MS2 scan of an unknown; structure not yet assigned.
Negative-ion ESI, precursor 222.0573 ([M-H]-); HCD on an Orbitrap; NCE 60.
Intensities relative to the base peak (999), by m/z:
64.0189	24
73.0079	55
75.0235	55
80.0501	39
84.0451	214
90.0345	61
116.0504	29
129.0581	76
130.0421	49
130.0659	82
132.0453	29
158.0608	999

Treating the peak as [M-H]- leaves a neutral of 222.0573 + 1.0073 = 223.0646 Da.
A 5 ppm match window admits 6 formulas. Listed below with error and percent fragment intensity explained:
C11H10FNO3 +0.5 ppm, 100%
C7H9N7S +2.5 ppm, 14%
C6H11ClFN5O +4.3 ppm, 90%
C8H11F2NO4 -4.7 ppm, 16%
Top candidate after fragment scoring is C11H10FNO3 at +0.5 ppm with RDBE 7.
Formulas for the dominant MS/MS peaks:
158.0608 C10H8NO-, loss of CHFO2
130.0659 C9H8N-, loss of C2HFO3
129.0581 C9H7N-, loss of C2H2FO3
90.0345 C6H4N-, loss of C5H5FO3
84.0451 C4H6NO-, loss of C7H3FO2
75.0235 C6H3-, loss of C5H6FNO3
73.0079 C6H-, loss of C5H8FNO3
The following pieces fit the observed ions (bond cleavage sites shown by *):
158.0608 *c1ccc(N2CCCC2=O)cc1*
84.0451 *N1CCCC1=O
What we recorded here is 2-fluoro-5-(2-oxopyrrolidin-1-yl)benzoic acid, with formula C11H10FNO3 and SMILES O=C(O)c1cc(N2CCCC2=O)ccc1F.
